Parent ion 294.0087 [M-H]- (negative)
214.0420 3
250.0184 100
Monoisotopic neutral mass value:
295.0167
Predicted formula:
C14H11Cl2NO2
Molecular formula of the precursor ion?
C14H10Cl2NO2-
From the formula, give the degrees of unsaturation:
9
Detected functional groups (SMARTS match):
carboxylic acid, aniline nitrogen, benzene ring, aryl chloride
What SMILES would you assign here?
O=C(O)Cc1ccccc1Nc1c(Cl)cccc1Cl
Q: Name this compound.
diclofenac
MS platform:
Orbitrap ID-X
CE:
NCE 20%
